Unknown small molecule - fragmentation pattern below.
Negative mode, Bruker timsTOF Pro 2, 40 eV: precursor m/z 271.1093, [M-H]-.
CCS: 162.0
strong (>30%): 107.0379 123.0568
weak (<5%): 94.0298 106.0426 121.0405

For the [M-H]- case the neutral comes to 271.1093 + 1.0073 = 272.1166 Da.
10 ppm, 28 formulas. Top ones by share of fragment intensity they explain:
C8H16N8OS -0.7 ppm, 100%
C15H16N2O3 +1.8 ppm, 100%
C13H13FN6 -7.3 ppm, 100%
C15H16N2O3 or C13H13FN6? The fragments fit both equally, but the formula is C15H16N2O3 (+1.8 ppm, RDBE 9).
What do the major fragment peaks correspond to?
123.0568 C6H7N2O-, loss of C9H8O2
107.0379 C6H5NO-, loss of C9H10NO2
Identity: N-[(3-hydroxypyridin-2-yl)methyl]-2-(3-methoxyphenyl)acetamide, C15H16N2O3, structure COc1cccc(CC(=O)NCc2ncccc2O)c1.
